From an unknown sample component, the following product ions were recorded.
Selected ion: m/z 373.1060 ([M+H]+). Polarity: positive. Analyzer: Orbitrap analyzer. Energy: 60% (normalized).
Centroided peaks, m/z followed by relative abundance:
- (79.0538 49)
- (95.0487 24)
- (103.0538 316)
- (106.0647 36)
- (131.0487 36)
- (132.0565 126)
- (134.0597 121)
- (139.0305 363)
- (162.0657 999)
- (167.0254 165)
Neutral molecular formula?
C18H17ClN4O3
Functional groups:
amide, benzene ring, pyrazole, pyrimidine, aryl chloride
SMILES:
Cc1nc2cc[nH]n2c(=O)c1CC(=O)NC1CCOc2c(Cl)cccc21
